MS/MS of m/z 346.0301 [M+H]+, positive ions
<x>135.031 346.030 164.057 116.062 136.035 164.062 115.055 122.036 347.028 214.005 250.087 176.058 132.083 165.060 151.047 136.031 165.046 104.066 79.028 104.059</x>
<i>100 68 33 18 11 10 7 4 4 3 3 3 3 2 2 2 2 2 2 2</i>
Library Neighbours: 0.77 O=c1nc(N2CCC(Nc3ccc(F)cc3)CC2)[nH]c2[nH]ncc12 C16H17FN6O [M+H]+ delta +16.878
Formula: C14H12BrN5O
Fragments: 164.057 C6H6N5O+, 135.031 C5H3N4O+, 116.062 C9H8+, 115.055 C9H7+
Smiles: O=c1nc(N2CCc3c(Br)cccc3C2)[nH]c2[nH]ncc12
Instrument: Bruker timsTOF Pro 2
Collision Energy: 20/40/60 eV combined
Ccs: 172.9
